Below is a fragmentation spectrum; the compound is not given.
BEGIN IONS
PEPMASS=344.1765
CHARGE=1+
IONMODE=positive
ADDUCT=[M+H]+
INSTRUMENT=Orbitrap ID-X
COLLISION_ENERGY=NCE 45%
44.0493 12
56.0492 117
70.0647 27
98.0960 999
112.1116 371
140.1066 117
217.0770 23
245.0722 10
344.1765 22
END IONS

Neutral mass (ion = [M+H]+): 344.1765 - 1.0073 = 343.1692 Da.
Candidate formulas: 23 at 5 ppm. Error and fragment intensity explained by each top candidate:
C19H22FN3O2 -1.1 ppm, 100%
C20H26NO2P -2.6 ppm, 100%
C21H26ClNO -3.1 ppm, 100%
Coverage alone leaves C19H22FN3O2 and C20H26NO2P tied. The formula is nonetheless C19H22FN3O2 (-1.1 ppm, RDBE 10).
The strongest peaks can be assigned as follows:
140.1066 C8H14NO+, loss of C11H9FN2O
112.1116 C7H14N+, loss of C12H9FN2O2
98.0960 C6H12N+, loss of C13H11FN2O2
56.0492 C3H6N+, loss of C16H17FN2O2
The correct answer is 2-{[2-(4-FLUOROPHENYL)-6-METHYLPYRIMIDIN-4-YL]OXY}-1-(4-METHYLPIPERIDIN-1-YL)ETHAN-1-ONE, C19H22FN3O2, SMILES Cc1cc(OCC(=O)N2CCC(C)CC2)nc(-c2ccc(F)cc2)n1.
